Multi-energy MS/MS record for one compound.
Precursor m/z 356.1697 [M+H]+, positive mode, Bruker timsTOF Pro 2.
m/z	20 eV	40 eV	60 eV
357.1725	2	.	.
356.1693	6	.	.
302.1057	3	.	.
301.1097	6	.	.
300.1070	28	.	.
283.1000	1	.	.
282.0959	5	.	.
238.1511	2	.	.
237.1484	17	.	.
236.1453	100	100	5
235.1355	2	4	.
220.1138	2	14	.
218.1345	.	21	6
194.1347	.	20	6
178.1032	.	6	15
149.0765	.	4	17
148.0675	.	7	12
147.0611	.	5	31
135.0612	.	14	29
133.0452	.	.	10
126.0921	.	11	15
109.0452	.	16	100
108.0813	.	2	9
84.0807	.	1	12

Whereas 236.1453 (C14H19FNO+) is the most intense fragment under gentle conditions, 109.0452 (C7H6F+) prevails under harsh ones.
1. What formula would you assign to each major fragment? 300.1070 C14H19FNO3S+, 236.1453 C14H19FNO+, 220.1138 C13H15FNO+, 218.1345 C14H17FN+, 194.1347 C12H17FN+, 178.1032 C11H13FN+, 149.0765 C10H10F+, 147.0611 C10H8F+
2. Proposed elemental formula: C18H26FNO3S
3. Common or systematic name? 1-{4-[(3-fluorophenyl)methyl]piperidin-1-yl}-2-(2-methylpropane-2-sulfonyl)ethan-1-one
4. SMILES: c1ccc(F)cc1CC1CCN(C(=O)CS(=O)(=O)C(C)(C)C)CC1
